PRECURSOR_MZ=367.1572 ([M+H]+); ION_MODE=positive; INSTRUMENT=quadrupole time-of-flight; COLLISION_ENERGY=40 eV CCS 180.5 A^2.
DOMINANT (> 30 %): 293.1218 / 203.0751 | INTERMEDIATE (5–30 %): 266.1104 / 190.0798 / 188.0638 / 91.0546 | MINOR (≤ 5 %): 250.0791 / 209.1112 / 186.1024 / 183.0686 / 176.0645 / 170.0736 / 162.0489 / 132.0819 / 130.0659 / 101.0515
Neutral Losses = C3H6O2 (C3H6O2 (methyl acetate or propionic acid)) to 293.1218
Formula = C17H20F2N4O3
Smiles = O=C(C(OCC)c1ccccc1)N1CCn2c(nn(CC(F)F)c2=O)C1
